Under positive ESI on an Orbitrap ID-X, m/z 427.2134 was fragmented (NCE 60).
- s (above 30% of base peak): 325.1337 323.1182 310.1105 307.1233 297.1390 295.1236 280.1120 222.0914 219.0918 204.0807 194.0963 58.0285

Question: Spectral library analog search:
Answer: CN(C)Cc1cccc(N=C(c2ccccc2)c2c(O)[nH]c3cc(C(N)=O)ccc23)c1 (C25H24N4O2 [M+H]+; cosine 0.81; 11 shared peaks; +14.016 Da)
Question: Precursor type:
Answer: [M+H]+
Question: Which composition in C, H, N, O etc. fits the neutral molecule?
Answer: C26H26N4O2
Question: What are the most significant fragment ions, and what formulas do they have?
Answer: 325.1337 C22H17N2O+, 310.1105 C21H14N2O+, 219.0918 C15H11N2+, 194.0963 C14H12N+, 58.0285 C2H4NO+
Question: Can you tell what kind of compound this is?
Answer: Indoles and derivatives / Indolecarboxylic acids and derivatives
Question: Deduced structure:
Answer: CNC(=O)c1ccc2c(C(=Nc3cccc(CN(C)C)c3)c3ccccc3)c(O)[nH]c2c1
Question: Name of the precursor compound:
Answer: MEK inhibitor
